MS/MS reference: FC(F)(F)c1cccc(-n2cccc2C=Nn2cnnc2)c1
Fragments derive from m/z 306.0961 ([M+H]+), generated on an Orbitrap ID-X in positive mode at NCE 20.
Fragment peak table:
237.0630 = 1000
70.0396 = 119
217.0569 = 80
168.0678 = 35
235.0676 = 23
306.0960 = 22
